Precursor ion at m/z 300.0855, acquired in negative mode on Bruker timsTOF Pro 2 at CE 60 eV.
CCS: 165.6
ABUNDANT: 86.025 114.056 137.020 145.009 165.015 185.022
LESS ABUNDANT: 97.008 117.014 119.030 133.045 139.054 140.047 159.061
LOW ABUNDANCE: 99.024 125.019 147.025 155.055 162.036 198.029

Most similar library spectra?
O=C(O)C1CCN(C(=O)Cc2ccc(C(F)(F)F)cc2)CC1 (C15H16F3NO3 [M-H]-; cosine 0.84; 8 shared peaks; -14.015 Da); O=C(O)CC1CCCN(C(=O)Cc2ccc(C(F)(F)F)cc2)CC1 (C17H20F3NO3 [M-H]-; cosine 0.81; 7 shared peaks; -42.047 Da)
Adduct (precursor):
[M-H]-
Formulas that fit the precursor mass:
C10H20ClNO7 (-0.2 ppm), C14H14F3NO3 (+0.7 ppm), C11H21ClFNO3S (+4.3 ppm), C8H19N3O7S (-5.3 ppm), C16H15NO5 (-7.5 ppm); 42 CHNOPSFCl formulas within 10 ppm
From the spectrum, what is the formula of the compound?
C14H14F3NO3
Fragment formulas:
185.022 C9H4F3O-, 137.020 C8H3F2-, 114.056 C5H8NO2-
Output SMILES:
O=C(O)CN(C(=O)Cc1ccccc1C(F)(F)F)C1CC1
Exam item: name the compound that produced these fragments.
2-{N-cyclopropyl-2-[2-(trifluoromethyl)phenyl]acetamido}acetic acid
